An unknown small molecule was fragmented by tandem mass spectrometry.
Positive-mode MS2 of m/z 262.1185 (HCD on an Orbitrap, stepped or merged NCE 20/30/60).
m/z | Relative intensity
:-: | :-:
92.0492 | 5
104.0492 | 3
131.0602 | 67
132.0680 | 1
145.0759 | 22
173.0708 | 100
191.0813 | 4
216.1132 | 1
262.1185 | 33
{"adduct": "[M+H]+", "formula": "C13H15N3O3", "smiles": "CC(NC(=O)CCc1nc2ccccc2[nH]1)C(=O)O"}
